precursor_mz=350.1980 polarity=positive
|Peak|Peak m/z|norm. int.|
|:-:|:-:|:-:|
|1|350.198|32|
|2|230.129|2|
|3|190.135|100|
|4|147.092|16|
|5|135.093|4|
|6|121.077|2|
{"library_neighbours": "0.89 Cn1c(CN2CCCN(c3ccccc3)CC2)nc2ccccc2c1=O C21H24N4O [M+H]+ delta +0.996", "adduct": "[M+H]+", "neutral_mass": "349.1903", "candidate_formulas": "C14H28ClF4N3 (-0.2 ppm), C20H23N5O (+1.3 ppm), C16H28FNO6 (+1.9 ppm), C18H28N3O2P (-3.4 ppm); 30 CHNOPSFCl formulas within 10 ppm", "formula": "C20H23N5O", "precursor_ion": "C20H24N5O+", "rdbe": "12", "smiles": "c1ccc(-c2noc(CCN3CCCN(c4ccccn4)CC3)n2)cc1", "instrument": "Bruker timsTOF Pro 2", "collision_energy": "20 eV", "ccs": "176.1"}
